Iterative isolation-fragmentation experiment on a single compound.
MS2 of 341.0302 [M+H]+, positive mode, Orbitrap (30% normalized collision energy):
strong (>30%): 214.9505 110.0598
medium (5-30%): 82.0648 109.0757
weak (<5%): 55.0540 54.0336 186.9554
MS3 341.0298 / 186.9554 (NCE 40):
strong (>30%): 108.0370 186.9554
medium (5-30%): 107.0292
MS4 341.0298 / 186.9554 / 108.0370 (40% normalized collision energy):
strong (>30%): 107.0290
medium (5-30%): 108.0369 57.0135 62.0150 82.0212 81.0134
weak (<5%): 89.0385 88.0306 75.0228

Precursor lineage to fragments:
C14H15BrFN2O2+, minus C7H10N2O2 gives C7H5BrF+, minus Br gives C7H5F+
{"formula": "C14H14BrFN2O2", "smiles": "CCc1nc(CNC(=O)c2cc(F)cc(Br)c2C)co1"}
